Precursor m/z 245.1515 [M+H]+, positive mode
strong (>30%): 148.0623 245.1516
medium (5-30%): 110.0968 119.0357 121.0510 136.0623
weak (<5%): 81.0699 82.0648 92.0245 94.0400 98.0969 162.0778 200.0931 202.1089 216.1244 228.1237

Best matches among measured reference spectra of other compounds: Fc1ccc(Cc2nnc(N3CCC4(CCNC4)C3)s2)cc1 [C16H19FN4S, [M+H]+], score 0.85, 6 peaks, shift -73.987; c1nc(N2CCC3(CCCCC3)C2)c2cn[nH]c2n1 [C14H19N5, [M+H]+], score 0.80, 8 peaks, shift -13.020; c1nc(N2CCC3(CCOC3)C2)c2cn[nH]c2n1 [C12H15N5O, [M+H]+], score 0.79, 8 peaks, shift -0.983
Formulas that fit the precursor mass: C9H17FN6O (-2.3 ppm), C12H16N6 (+2.4 ppm), C11H20F4O (-3.3 ppm), C6H18F2N6O2 (-7.0 ppm); 8 CHNOPSFCl formulas within 10 ppm
What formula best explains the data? C12H16N6
Annotate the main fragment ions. 216.1244 C11H14N5+, 148.0623 C6H6N5+, 136.0623 C5H6N5+, 121.0510 C5H5N4+, 119.0357 C5H3N4+, 110.0968 C7H12N+
Determine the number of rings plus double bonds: 8
Annotation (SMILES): C1CC2(CCN(c3ncnc4nc[nH]c34)C2)CN1
Instrument: Bruker timsTOF Pro 2
CE: 20/40/60 eV combined
Collision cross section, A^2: 155.8
